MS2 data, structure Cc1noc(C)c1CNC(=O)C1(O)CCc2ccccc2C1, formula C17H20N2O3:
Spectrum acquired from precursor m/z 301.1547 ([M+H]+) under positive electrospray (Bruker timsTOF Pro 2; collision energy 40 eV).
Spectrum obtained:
{68.050, 75} = C4H6N+; {82.065, 23} = C5H8N+; {98.060, 37} = C5H8NO+; {110.061, 100} = C6H8NO+; {128.062, 13} = C10H8+; {129.070, 71} = C10H9+; {131.086, 63} = C10H11+; {153.066, 44} = C7H9N2O2+
